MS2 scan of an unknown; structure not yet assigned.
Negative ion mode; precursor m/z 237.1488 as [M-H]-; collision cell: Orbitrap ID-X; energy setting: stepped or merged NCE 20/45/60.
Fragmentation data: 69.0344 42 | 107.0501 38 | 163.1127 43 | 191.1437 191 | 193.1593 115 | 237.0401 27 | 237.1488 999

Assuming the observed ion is [M-H]-, M is 237.1488 + 1.0073 = 238.1561 Da.
Accurate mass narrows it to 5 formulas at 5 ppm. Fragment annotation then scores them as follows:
C9H23ClN4O +0.2 ppm, 10%
C8H23N4O2P +0.9 ppm, 47%
C7H19FN6O2 +3.0 ppm, 20%
C14H22O3 -3.4 ppm, 100%
Fragment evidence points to C14H22O3; deviation -3.4 ppm, 4 rings plus double bonds.
Reading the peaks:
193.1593 C13H21O-, loss of carbon dioxide (CO2)
191.1437 C13H19O-, loss of formic acid (or H2O + CO) (CH2O2)
163.1127 C11H15O-, loss of C3H6O2
107.0501 C7H7O-, loss of C7H14O2
69.0344 C4H5O-, loss of C10H16O2
Fragmentation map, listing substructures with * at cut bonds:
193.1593 *C1=CC2(C)CCCC(C)(C)C2CC1O
191.1437 *C1=CC2(C)CCCC(C)(C)C2CC1O
Solution: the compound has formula C14H22O3 and SMILES C1(C(=O)O)=CC2(C)CCCC(C)(C)C2CC1O.
What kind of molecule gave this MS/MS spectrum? Beta hydroxy acids and derivatives
